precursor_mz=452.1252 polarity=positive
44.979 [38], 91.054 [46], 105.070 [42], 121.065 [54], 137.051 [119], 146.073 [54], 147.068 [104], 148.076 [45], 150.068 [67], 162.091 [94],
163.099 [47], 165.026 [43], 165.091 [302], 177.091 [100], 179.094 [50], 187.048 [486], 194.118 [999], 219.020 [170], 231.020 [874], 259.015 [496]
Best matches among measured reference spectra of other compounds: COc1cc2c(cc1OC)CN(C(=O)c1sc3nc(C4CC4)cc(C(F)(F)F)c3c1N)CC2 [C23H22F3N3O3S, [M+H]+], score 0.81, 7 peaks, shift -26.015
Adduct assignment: [M+H]+
Formula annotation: C21H20F3N3O3S
Fragmentation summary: 259.015 C10H6F3N2OS+; 231.020 C9H6F3N2S+; 219.020 C8H6F3N2S+; 194.118 C11H16NO2+; 187.048 C8H6F3N2+; 177.091 C11H13O2+; 165.091 C10H13O2+; 147.068 C9H9NO+
Unsaturation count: 12
Which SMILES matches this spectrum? COc1cc2c(cc1OC)CN(C(=O)CSc1nc(C)cc(C(F)(F)F)c1C#N)CC2
Instrument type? Orbitrap ID-X, MSn scans merged into one pseudo-MS2
CE: stepped or merged NCE 20/30/40/60
